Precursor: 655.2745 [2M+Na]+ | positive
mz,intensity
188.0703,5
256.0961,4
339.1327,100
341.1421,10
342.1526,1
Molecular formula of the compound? C17H20N2O4. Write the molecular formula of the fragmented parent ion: C34H40N4NaO8+. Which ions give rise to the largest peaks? 339.1327 C17H20N2NaO4+, 256.0961 C15H14NO3+, 188.0703 C11H10NO2+. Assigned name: methyl 1-(1-acetyl-2,3-dihydro-1H-indole-5-carbonyl)pyrrolidine-2-carboxylate. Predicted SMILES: COC(=O)C1CCCN1C(=O)c1ccc2c(c1)CCN2C(C)=O. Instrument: Bruker timsTOF Pro 2. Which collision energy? 60 eV. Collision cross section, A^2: 248.0.
